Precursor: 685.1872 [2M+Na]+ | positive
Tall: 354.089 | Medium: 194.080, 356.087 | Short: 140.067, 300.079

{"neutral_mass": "331.0987", "formula": "C15H19ClFNO4", "fragments": "194.080 C8H13NNaO3+", "rdbe": "6", "smiles": "COCC1CC(OC)CN1C(=O)COc1ccc(F)c(Cl)c1", "name": "2-(3-chloro-4-fluorophenoxy)-1-[(2S,4S)-4-methoxy-2-(methoxymethyl)pyrrolidin-1-yl]ethan-1-one", "instrument": "Bruker timsTOF Pro 2", "collision_energy": "60 eV", "ccs": "244.7"}
